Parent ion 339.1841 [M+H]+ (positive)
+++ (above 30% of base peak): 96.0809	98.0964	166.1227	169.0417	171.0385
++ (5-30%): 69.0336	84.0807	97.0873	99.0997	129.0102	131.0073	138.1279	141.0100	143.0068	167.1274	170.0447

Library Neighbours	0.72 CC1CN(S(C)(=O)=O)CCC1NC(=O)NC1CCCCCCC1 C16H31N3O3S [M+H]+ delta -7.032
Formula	C18H27ClN2O2
Name	2-(3-chlorophenoxy)-1-[4-(dimethylamino)azepan-1-yl]-2-methylpropan-1-one
Smiles	CN(C)C1CCCN(C(=O)C(C)(C)Oc2cccc(Cl)c2)CC1
Instrument	Bruker timsTOF Pro 2
Collision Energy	40 eV
Ccs	174.9
